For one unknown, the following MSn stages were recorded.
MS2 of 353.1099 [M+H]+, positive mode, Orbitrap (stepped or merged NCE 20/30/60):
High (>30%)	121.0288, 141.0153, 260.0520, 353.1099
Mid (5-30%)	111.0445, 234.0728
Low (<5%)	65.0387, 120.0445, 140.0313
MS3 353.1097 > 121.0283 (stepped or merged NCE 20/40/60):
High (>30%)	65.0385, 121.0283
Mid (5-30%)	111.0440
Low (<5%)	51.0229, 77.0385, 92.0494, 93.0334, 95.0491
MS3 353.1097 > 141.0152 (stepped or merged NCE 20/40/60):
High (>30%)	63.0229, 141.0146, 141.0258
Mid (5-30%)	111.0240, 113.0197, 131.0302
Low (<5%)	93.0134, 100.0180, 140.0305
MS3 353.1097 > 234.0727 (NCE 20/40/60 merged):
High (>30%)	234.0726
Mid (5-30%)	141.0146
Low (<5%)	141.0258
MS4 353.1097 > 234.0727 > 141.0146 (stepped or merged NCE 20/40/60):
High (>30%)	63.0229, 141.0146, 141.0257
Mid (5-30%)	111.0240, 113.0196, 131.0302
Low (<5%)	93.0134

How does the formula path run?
C20H15F2N2O2+ -(C13H12N2O)-> C7H3F2O+
C20H15F2N2O2+ -(C7H5NO)-> C13H10F2NO+ -(C6H7N)-> C7H3F2O+
- Give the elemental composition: C20H14F2N2O2
- Propose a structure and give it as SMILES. O=C(Nc1ccccc1)c1ccc(NC(=O)c2cc(F)ccc2F)cc1
